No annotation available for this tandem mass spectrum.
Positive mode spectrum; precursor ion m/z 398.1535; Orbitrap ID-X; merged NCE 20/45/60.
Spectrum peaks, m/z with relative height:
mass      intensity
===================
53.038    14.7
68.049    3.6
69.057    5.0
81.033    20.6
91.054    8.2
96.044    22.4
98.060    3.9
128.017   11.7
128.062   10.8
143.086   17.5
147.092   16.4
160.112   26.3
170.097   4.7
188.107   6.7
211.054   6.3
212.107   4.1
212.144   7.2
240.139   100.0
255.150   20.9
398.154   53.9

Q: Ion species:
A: [M+H]+
Q: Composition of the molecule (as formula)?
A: C21H23N3O3S
Q: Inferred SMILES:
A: CC(C)c1oc(C2CCCN2S(=O)(=O)c2ccccn2)nc1-c1ccccc1
